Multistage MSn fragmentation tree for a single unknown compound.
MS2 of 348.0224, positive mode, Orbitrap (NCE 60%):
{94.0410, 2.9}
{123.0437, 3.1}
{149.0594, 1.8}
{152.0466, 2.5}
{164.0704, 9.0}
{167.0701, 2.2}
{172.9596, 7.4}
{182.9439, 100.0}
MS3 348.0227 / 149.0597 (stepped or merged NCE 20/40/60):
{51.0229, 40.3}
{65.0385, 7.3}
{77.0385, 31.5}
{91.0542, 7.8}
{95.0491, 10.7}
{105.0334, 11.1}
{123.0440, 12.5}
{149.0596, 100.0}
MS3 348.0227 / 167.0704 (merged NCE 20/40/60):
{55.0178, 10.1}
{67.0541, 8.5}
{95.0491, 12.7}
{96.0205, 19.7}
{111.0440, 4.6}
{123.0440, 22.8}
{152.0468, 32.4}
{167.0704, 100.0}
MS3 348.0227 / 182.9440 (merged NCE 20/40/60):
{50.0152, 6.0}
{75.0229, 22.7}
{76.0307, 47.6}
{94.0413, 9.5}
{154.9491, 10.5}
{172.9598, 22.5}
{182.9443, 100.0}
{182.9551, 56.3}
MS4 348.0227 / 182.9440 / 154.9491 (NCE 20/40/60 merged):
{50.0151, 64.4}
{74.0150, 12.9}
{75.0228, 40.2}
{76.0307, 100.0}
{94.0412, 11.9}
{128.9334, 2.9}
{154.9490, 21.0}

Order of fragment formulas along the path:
C16H15BrNO3+, minus C7H6BrNO gives C9H9O2+
C16H15BrNO3+, minus C9H11NO2 gives C7H4BrO+, minus CO gives C6H4Br+
Adduct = [M+H]+
Formula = C16H14BrNO3
Smiles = Cc1cc(NC(=O)c2ccc(Br)cc2)cc2c1OCCO2
